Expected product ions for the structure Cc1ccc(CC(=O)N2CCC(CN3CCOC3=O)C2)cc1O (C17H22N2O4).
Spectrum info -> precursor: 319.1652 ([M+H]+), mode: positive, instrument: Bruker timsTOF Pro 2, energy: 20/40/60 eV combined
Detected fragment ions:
strong (>30%): 121.065 [C8H9O+] 171.113 [C8H15N2O2+] 319.166 [C17H23N2O4+]
medium (5-30%): 77.039 [C6H5+] 84.081 [C5H10N+] 100.040 [C4H6NO2+] 103.055 [C8H7+] 142.087 [C7H12NO2+]
weak (<5%): 82.066 [C5H8N+] 91.055 [C7H7+] 154.086 [C8H12NO2+]
